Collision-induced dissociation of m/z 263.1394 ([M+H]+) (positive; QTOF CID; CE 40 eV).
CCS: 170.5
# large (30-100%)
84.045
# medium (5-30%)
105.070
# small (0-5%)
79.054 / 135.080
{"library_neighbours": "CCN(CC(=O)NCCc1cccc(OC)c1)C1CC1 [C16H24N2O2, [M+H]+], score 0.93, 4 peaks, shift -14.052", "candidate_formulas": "C14H18N2O3 (+1.5 ppm), C9H18F4N2O2 (+6.4 ppm), C14H18F4 (-8.9 ppm); 13 CHNOPSFCl formulas within 10 ppm", "formula": "C14H18N2O3", "name": "2-(2,6-dimethylphenoxy)-N-(5-oxopyrrolidin-3-yl)acetamide", "smiles": "N(C(=O)COc1c(C)cccc1C)C1CNC(=O)C1"}
